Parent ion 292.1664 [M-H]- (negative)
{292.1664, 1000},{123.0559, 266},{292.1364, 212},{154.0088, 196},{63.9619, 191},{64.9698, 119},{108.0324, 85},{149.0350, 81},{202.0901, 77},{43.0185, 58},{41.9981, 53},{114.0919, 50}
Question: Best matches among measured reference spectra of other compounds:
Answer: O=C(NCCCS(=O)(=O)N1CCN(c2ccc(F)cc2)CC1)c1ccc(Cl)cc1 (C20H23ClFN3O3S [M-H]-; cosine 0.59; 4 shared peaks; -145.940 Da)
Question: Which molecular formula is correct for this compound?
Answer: C15H23N3O3
Question: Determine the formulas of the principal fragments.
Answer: 149.0350 C7H5N2O2-; 123.0559 C6H7N2O-; 108.0324 C5H4N2O-
Question: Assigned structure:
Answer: COc1cc(NC(=O)N2CCC(O)CC(C)(C)C2)ccn1
Question: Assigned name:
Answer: 5-hydroxy-N-(2-methoxypyridin-4-yl)-3,3-dimethylazepane-1-carboxamide
Question: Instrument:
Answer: Orbitrap ID-X
Question: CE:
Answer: merged NCE 20/45/60
